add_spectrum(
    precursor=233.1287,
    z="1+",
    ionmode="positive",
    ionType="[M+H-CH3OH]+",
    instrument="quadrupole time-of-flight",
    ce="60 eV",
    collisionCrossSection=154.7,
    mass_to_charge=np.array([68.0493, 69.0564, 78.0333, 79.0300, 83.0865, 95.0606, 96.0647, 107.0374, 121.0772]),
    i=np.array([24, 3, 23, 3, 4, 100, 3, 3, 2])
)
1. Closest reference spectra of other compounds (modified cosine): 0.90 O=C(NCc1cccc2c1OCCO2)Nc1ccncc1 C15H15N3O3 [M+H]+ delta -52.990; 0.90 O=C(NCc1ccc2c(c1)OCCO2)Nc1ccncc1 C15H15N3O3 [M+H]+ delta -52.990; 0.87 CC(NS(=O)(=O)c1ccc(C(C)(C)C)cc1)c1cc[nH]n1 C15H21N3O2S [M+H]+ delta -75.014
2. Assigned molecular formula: C14H20N2O3
3. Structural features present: ester; amide; methoxy
4. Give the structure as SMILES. COC(=O)c1[nH]c(C)cc1NC(=O)CC1CCCC1
